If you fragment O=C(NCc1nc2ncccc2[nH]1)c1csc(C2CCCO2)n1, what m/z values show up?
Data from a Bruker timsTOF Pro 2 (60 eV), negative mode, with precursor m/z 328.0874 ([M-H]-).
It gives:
Intense (above 30% of base peak): 118.0406 [C6H4N3-]. Moderate (5-30%): 91.0279	143.0347	154.0337 [C7H8NOS-]. Faint (below 5%): 107.0603	126.9982 [C4H3N2OS-]	147.0693	154.0279	154.0415	197.0477.
CCS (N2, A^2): 201.3
